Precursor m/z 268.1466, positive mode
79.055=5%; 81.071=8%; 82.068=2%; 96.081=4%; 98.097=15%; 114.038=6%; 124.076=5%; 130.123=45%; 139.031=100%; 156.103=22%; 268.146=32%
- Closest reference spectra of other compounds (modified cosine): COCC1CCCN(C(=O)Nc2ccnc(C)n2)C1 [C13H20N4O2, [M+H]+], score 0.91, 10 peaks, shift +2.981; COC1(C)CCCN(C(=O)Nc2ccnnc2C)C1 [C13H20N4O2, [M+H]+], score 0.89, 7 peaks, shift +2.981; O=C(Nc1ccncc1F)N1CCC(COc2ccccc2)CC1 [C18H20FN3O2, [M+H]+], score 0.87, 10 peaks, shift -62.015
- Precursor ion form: [M+H]+
- Monoisotopic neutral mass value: 267.1383
- What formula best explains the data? C13H18FN3O2
- Can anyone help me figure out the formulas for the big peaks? 156.103 C8H14NO2+; 139.031 C6H4FN2O+; 130.123 C7H16NO+
- What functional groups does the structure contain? methoxy; urea; pyridine; piperidine; aryl fluoride
- Predicted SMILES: C1CC(COC)CCN1C(=O)Nc1ccncc1F
- Which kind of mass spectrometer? Bruker timsTOF Pro 2
- Collision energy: stepped 20/40/60 eV
